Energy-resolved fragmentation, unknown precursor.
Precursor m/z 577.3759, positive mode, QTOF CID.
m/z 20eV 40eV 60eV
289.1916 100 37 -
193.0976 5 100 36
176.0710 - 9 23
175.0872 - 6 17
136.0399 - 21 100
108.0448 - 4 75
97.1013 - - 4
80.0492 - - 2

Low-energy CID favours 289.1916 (C17H25N2O2+), whereas high-energy CID favours 136.0399 (C7H6NO2+).
- How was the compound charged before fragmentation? [2M+H]+
- What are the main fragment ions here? 289.1916 C17H25N2O2+, 193.0976 C10H13N2O2+, 176.0710 C10H10NO2+, 175.0872 C10H11N2O+, 136.0399 C7H6NO2+, 108.0448 C6H6NO+
- Molecular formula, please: C17H24N2O2
- Propose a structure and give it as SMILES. Cc1cc(O)nc(C(=O)N(C2CCC(C)CC2)C2CC2)c1
